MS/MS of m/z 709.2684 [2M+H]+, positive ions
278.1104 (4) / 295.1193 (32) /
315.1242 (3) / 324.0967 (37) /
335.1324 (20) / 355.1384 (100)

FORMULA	C16H17F3N4O2
FRAGMENTS	295.1193 C16H15N4O2+, 278.1104 C14H14F2N3O+
SMILES	c1(NC(=O)c2cn(CC)nc2C(F)(F)F)cc(C(=O)NC)ccc1C
INSTRUMENT	Bruker timsTOF Pro 2
COLLISION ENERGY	stepped 20/40/60 eV
CCS	246.7
